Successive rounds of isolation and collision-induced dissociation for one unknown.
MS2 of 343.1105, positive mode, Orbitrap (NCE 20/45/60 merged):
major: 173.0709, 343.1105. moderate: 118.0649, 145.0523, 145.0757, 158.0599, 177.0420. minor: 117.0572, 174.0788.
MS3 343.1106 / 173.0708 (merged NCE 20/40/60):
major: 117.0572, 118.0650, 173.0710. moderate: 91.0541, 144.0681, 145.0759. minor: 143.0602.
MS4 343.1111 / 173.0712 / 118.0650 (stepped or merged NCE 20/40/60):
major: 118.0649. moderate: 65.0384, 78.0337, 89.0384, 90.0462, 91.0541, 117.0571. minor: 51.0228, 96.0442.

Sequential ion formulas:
C18H19N2O3S+, minus C8H10O2S gives C10H9N2O+, minus C2HNO gives C8H8N+
What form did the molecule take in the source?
[M+H]+
What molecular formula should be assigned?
C18H18N2O3S
Structure, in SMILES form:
Cc1ccc(C)c(S(=O)(=O)NCc2ccc(-c3ccco3)nc2)c1
